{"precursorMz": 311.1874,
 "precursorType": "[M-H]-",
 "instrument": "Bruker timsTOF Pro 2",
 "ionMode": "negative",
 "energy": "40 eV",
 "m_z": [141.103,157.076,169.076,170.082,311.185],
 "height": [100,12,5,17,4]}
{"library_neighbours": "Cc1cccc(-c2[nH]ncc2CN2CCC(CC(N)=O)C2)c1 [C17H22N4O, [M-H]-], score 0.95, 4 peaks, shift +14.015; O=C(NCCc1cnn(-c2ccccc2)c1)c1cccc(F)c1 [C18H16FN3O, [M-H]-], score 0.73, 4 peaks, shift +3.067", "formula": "C18H24N4O", "precursor_ion": "C18H23N4O-", "fragments": "170.082 C11H10N2-, 157.076 C10H9N2-, 141.103 C7H13N2O-", "smiles": "Cc1cccc(-c2[nH]ncc2CN2CCCC(CC(N)=O)C2)c1"}
